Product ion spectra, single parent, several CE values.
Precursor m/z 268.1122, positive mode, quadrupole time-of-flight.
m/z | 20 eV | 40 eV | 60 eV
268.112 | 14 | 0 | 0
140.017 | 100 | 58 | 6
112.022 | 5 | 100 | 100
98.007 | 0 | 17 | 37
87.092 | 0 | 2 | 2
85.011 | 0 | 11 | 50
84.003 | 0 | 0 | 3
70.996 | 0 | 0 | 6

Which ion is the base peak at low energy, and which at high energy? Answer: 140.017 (C6H6NOS+) and 112.022 (C5H6NS+), respectively.
1. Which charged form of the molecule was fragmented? [M+H]+
2. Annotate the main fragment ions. 140.017 C6H6NOS+, 112.022 C5H6NS+, 98.007 C4H4NS+
3. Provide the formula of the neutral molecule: C12H17N3O2S
4. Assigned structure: c1scnc1CCC(=O)N1CCN(C(C)=O)CC1
